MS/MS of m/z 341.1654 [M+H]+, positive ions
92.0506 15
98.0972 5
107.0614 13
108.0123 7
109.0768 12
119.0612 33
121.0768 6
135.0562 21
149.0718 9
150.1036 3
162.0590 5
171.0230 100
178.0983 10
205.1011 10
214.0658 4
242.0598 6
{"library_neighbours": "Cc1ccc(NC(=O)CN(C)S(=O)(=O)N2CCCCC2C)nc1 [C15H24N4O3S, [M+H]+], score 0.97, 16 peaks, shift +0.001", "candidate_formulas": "C15H24N4O3S (+3.6 ppm), C22H25ClO (-3.7 ppm), C13H26F2N4S2 (+4.2 ppm), C14H23F3N2O4 (-8.4 ppm); 44 CHNOPSFCl formulas within 10 ppm", "formula": "C15H24N4O3S", "smiles": "Cc1ccc(NC(=O)CN(C)S(=O)(=O)N2CCCC(C)C2)nc1", "instrument": "Bruker timsTOF Pro 2", "collision_energy": "40 eV"}
